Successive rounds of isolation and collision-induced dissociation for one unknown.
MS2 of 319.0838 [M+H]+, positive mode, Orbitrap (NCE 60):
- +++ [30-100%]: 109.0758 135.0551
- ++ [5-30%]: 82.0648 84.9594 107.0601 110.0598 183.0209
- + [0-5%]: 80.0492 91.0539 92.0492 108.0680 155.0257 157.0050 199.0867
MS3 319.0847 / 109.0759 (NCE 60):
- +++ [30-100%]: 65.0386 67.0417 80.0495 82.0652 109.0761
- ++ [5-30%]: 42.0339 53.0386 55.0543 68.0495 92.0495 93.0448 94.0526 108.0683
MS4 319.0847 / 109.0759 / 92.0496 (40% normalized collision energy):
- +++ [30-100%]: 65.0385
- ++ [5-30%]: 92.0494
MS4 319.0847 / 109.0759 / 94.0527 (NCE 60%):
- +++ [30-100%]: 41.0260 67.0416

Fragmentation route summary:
C16H16ClN2O3+, minus C10H7ClO3 gives C6H9N2+, minus H3N gives C6H6N+
C16H16ClN2O3+, minus C10H7ClO3 gives C6H9N2+, minus CH3 gives C5H6N2+
formula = C16H15ClN2O3
smiles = Cc1ccncc1NC(=O)Cc1cc(Cl)c2c(c1)OCCO2
